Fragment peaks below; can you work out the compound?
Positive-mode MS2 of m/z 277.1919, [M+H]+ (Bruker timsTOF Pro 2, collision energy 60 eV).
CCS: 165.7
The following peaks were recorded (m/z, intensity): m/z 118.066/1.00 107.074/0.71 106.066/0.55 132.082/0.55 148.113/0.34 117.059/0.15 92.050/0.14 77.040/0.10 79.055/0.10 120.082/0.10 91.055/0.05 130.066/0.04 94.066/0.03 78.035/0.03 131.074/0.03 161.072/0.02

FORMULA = C16H24N2O2
GROUPS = amide; alcohol; pyridine
NAME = 3-hydroxy-3-methyl-N-[2-methyl-1-(3-methylpyridin-2-yl)propyl]cyclobutane-1-carboxamide
SMILES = Cc1cccnc1C(NC(=O)C1CC(C)(O)C1)C(C)C
